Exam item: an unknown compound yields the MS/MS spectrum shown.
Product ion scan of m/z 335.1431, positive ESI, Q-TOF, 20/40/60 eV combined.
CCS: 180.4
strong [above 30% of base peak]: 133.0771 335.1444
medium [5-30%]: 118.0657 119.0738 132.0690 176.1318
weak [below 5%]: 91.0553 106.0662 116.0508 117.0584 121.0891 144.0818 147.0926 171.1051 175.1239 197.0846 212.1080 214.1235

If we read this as [M+H]+, the neutral should be 335.1431 - 1.0073 = 334.1358 Da.
For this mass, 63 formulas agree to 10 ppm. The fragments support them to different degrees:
C17H20ClFN4 -0.7 ppm, 100%
C15H16F2N6O +1.4 ppm, 100%
C12H17F3N6O2 -2.0 ppm, 100%
C17H22N2O3S +2.1 ppm, 100%
While C17H22N2O3S and C17H20ClFN4 explain an equal share of the peaks, the assignment goes to C17H22N2O3S (+2.1 ppm, RDBE 8).
Here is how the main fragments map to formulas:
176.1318 C11H16N2+, loss of C6H7O3S
147.0926 C9H11N2+, loss of C8H12O3S
133.0771 C8H9N2+, loss of C9H14O3S
132.0690 C8H8N2+, loss of C9H15O3S
119.0738 C8H9N+, loss of C9H14NO3S
118.0657 C8H8N+, loss of C9H15NO3S
116.0508 C8H6N+, loss of C9H17NO3S
106.0662 C7H8N+, loss of C10H15NO3S
91.0553 C7H7+, loss of C10H16N2O3S; benzyl/tropylium
These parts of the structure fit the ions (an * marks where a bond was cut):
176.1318 *Nc1cccc2c1CN(CCC)C2
147.0926 *CN1Cc2cccc(N*)c2C1
133.0771 *Nc1cccc2c1CN(*)C2
132.0690 *Nc1cccc2c1CN(*)C2
Output: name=2,5-dimethyl-N-(2-propyl-2,3-dihydro-1H-isoindol-4-yl)furan-3-sulfonamide; formula=C17H22N2O3S; smiles=CCCN1Cc2cccc(NS(=O)(=O)c3cc(C)oc3C)c2C1
